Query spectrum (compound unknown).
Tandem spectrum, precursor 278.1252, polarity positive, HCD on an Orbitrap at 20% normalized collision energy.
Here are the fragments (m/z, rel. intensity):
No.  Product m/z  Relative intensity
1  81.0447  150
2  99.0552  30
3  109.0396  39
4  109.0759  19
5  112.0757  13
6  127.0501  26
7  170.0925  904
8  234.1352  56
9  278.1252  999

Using [M+H]+, the arithmetic 278.1252 - 1.0073 gives 277.1179 Da for M.
Candidate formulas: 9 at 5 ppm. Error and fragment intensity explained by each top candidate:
C12H15N5O3 +1.6 ppm, 100%
C10H17F2N5S +2.3 ppm, 14%
C9H16FN5O4 -2.6 ppm, 100%
C10H20N3O4P -4.4 ppm, 95%
C7H16ClN9O +4.7 ppm, 20%
Equal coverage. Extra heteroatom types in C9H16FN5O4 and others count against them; C12H15N5O3 stands (+1.6 ppm, RDBE 8).
Product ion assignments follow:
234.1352 C11H16N5O+, loss of CO2
170.0925 C7H12N3O2+, loss of C5H4N2O
109.0396 C5H5N2O+, loss of C7H11N3O2
99.0552 C4H7N2O+, loss of C8H9N3O2
81.0447 C4H5N2+, loss of C8H11N3O3
Structural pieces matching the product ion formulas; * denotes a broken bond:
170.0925 *N1CCC(c2n[nH]c(=O)o2)CC1
109.0396 *C(=O)Cc1ccn[nH]1
81.0447 *Cc1ccn[nH]1
The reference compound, O=C(Cc1ccn[nH]1)N1CCC(c2n[nH]c(=O)o2)CC1, has the formula C12H15N5O3.
